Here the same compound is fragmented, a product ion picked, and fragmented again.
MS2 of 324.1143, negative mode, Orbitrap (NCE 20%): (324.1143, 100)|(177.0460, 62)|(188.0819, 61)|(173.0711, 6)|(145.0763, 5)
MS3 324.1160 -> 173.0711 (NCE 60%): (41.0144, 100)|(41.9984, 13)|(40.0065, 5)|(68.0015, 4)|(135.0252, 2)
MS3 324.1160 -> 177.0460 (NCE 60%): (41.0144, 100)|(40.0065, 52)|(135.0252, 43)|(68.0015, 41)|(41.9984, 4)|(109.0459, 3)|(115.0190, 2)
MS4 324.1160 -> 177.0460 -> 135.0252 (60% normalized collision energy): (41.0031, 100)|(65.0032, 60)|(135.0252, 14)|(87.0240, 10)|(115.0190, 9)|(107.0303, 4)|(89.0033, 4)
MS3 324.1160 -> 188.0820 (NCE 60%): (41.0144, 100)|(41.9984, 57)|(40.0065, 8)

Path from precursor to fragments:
C18H15FN3O2- -(C8H6FNO)-> C10H9N2O-
C18H15FN3O2- -(C8H5FO)-> C10H10N3O-
Question: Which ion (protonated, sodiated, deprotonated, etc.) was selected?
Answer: [M-H]-
Question: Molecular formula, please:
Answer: C18H16FN3O2
Question: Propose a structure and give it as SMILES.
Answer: Cc1ccc(C)c(-c2nnc(NC(=O)Cc3ccc(F)cc3)o2)c1
